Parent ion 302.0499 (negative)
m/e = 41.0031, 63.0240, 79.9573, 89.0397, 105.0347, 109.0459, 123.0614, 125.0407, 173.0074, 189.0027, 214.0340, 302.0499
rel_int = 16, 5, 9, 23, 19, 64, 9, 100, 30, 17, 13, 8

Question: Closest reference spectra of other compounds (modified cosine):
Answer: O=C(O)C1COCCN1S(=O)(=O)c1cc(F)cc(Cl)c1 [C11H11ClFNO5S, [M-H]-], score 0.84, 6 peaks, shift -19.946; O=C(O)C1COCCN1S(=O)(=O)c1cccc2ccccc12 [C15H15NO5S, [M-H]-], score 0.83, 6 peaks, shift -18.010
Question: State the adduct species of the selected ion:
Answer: [M-H]-
Question: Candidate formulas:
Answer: C10H16F3NO2S2 (-0.9 ppm), C12H14FNO5S (-1.6 ppm), C9H12F3NO7 (+1.9 ppm), C17H15Cl2N (-3.2 ppm), C11H12F2N3O3P (-4.2 ppm); 24 CHNOPSFCl formulas within 5 ppm
Question: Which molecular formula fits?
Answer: C12H14FNO5S
Question: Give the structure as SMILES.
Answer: N1(S(=O)(=O)c2cc(C)cc(F)c2)CCOCC1C(=O)O
Question: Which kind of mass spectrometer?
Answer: Orbitrap ID-X, MSn scans merged into one pseudo-MS2
Question: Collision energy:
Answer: NCE 20/30/40/60 merged
